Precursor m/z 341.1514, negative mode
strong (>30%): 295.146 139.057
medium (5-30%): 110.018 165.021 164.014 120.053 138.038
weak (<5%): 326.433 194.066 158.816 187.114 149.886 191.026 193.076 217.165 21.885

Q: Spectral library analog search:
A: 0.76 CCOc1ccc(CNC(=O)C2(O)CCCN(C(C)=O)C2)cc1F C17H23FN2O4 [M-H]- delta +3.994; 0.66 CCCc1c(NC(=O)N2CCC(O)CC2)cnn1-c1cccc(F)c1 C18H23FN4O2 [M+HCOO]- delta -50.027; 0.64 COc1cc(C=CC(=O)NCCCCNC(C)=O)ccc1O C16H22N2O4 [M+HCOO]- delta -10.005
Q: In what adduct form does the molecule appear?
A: [M+HCOO]-
Q: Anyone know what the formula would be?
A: C15H21FN2O3
Q: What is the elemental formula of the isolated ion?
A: C16H22FN2O5-
Q: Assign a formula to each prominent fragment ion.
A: 295.146 C15H20FN2O3-, 139.057 C8H8FO-, 110.018 C6H3FO-
Q: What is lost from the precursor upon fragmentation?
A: CH2O2 (formic acid from the adduct) to 295.146
Q: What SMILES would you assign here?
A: CCOc1ccc(CNC(=O)NCC2CCOC2)cc1F
Q: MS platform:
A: Bruker timsTOF Pro 2
Q: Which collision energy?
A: stepped 20/40/60 eV
Q: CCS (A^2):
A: 253.7
